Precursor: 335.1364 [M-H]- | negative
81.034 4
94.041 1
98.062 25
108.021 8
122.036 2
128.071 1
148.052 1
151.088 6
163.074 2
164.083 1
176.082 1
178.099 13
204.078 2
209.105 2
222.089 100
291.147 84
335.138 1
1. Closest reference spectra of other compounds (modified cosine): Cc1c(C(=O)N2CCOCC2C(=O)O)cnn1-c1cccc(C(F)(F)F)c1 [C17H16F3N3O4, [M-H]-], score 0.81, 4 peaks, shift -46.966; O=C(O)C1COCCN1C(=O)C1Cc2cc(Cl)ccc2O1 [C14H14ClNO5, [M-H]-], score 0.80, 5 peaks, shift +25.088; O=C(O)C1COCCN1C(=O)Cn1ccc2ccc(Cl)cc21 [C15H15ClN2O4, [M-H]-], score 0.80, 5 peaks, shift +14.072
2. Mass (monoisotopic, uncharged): 336.1434
3. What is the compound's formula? C15H20N4O5
4. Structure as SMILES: O=C(Cn1cc(NC(=O)C2(C(=O)O)CCC2)cn1)N1CCOCC1
5. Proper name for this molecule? 1-({1-[2-(morpholin-4-yl)-2-oxoethyl]-1H-pyrazol-4-yl}carbamoyl)cyclobutane-1-carboxylic acid
6. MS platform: Bruker timsTOF Pro 2
7. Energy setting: 20/40/60 eV combined
8. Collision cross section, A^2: 184.5
